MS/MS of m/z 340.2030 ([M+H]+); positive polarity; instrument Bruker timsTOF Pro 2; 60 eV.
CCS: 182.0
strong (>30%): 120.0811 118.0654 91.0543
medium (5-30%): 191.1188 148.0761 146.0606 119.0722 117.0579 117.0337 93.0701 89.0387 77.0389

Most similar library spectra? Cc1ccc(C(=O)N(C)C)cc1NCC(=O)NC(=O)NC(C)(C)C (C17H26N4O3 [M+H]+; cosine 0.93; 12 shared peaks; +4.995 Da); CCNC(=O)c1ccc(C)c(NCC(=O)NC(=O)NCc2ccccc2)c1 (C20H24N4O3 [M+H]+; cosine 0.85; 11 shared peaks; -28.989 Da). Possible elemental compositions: C19H30ClNO2 (-2.3 ppm), C20H25N3O2 (+3.1 ppm), C17H29N3O2S (-6.9 ppm), C25H25N (-8.8 ppm); 27 CHNOPSFCl formulas within 10 ppm. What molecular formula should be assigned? C20H25N3O2. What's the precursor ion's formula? C20H26N3O2+. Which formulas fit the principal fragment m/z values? 148.0761 C9H10NO+, 120.0811 C8H10N+, 118.0654 C8H8N+, 117.0579 C8H7N+, 117.0337 C8H5O+, 93.0701 C7H9+, 91.0543 C7H7+, 89.0387 C7H5+. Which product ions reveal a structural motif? 91.0543 = benzyl/tropylium, 77.0389 = phenyl. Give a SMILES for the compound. CCc1ccccc1NC(=O)CNc1cc(C(=O)N(C)C)ccc1C.
